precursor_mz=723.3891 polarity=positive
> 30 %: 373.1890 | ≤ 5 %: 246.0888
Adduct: [2M+Na]+. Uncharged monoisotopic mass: 350.1994. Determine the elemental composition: C22H26N2O2. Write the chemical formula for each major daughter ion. 373.1890 C22H26N2NaO2+. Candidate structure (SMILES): O=C(NCCc1cccc(-c2ccccc2)c1)N1C2CCC1CC(O)C2. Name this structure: N-(2-{[1,1'-biphenyl]-3-yl}ethyl)-3-hydroxy-8-azabicyclo[3.2.1]octane-8-carboxamide. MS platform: Bruker timsTOF Pro 2. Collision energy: 60 eV. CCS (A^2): 257.2.
